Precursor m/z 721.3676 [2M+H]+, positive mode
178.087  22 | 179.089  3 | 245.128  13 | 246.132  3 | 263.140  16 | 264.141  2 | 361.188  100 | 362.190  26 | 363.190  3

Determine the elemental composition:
C18H24N4O4
PRECURSOR_FORMULA:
C36H49N8O8+
Q: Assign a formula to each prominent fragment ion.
263.140 C14H19N2O3+; 245.128 C14H17N2O2+; 178.087 C10H12NO2+
Identify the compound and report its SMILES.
CCc1nnc(C2CC(O)CN2C(=O)c2cc(O)nc(CC(C)C)c2)o1
Any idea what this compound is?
4-[(2R,4R)-2-(5-ethyl-1,3,4-oxadiazol-2-yl)-4-hydroxypyrrolidine-1-carbonyl]-6-(2-methylpropyl)pyridin-2-ol
MS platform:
Bruker timsTOF Pro 2
Energy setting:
20/40/60 eV combined
CCS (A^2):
265.9
